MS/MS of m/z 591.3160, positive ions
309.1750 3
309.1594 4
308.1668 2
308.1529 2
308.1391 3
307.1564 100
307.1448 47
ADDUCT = [2M+Na]+
FORMULA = C16H20N4O
INSTRUMENT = Bruker timsTOF Pro 2
COLLISION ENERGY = 60 eV
CCS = 251.4
